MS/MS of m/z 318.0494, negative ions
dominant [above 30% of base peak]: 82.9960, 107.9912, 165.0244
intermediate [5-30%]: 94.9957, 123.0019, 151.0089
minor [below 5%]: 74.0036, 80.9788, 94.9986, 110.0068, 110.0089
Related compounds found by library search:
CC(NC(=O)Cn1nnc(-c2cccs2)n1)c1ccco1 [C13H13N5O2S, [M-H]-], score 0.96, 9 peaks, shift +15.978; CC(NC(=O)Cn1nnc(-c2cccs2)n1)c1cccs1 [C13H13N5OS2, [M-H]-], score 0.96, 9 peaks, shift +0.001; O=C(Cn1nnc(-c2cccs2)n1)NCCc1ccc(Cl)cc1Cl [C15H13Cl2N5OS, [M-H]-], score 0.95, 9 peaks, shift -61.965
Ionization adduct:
[M-H]-
Top-ranked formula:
C13H13N5OS2
Which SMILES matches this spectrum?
O=C(Cn1nnc(-c2cccs2)n1)NCCc1cccs1
MS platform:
Bruker timsTOF Pro 2
Collision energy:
20/40/60 eV combined
CCS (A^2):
176.6
